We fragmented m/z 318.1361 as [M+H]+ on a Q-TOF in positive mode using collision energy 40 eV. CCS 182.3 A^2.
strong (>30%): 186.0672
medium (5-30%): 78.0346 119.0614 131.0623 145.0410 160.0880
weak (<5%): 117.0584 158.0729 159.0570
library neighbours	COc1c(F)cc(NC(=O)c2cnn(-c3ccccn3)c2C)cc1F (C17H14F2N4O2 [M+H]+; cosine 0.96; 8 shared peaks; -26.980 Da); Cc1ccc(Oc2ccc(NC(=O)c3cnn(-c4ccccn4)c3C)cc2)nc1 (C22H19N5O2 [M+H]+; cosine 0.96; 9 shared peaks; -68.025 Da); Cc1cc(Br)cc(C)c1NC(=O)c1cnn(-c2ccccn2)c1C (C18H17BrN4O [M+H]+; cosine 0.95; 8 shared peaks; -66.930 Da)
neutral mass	317.1277
candidate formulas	C16H20N3O2P (-1.5 ppm), C18H15N5O (+3.7 ppm), C11H25Cl2N3O3 (+4.8 ppm); 40 CHNOPSFCl formulas within 10 ppm
formula	C18H15N5O
precursor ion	C18H16N5O+
fragments	186.0672 C10H8N3O+, 160.0880 C9H10N3+, 145.0410 C8H5N2O+, 119.0614 C7H7N2+, 78.0346 C5H4N+
smiles	Cc1c(C#N)cccc1NC(=O)c1cnn(-c2ccccn2)c1C
